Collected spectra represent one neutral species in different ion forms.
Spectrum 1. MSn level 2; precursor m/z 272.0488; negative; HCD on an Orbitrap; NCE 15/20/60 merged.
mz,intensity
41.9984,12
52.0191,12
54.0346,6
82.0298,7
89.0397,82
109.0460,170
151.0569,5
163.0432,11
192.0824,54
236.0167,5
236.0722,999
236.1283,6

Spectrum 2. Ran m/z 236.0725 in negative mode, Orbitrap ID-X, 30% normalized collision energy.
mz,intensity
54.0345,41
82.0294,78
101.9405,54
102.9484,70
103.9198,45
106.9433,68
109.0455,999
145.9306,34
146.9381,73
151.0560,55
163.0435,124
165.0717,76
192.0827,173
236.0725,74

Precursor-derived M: 237.0794 from 272.0488 as [M+Cl]-; 237.0798 from 236.0725 as [M-H]-.
1. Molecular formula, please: C12H12FNO3
2. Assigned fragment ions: from the [M+Cl]- precursor, 236.0722 C12H11FNO3-, 192.0824 C11H11FNO-, 109.0460 C7H6F-, 89.0397 C7H5-
3. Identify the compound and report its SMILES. Cc1cc(F)cc(C(=O)NC2(C(=O)O)CC2)c1
